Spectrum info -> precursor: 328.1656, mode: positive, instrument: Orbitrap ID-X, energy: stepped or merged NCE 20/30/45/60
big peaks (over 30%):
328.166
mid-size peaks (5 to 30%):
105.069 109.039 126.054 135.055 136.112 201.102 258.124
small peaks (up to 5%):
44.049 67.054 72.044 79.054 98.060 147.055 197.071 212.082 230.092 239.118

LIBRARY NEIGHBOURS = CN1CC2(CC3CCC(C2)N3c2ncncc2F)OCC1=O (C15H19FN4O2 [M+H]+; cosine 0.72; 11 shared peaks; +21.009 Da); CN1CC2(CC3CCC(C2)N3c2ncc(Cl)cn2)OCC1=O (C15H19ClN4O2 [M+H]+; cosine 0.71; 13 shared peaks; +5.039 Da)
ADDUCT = [M+H]+
FORMULA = C18H21N3O3
FRAGMENTS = 258.124 C14H16N3O2+, 201.102 C12H13N2O+, 136.112 C9H14N+, 135.055 C7H7N2O+, 105.069 C8H9+
SMILES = CN1CC2(CC3CCC(C2)N3c2nc3ccccc3o2)OCC1=O
